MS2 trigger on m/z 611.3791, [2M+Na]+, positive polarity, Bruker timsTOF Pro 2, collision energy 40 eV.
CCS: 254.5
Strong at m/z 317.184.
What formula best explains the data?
C16H26N2O3
Can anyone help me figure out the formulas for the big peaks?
317.184 C16H26N2NaO3+
